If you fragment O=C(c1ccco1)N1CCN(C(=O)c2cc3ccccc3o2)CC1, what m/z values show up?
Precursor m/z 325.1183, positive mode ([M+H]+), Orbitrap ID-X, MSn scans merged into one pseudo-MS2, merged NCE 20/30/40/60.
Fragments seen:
63.0228 18
89.0384 100 C7H5+
95.0125 30 C5H3O2+
139.0500 3 C6H7N2O2+
145.0282 99 C9H5O2+
181.0971 2 C9H13N2O2+
188.0704 2 C11H10NO2+
207.0763 4 C10H11N2O3+
225.0870 4
275.1027 3
325.1181 22 C18H17N2O4+
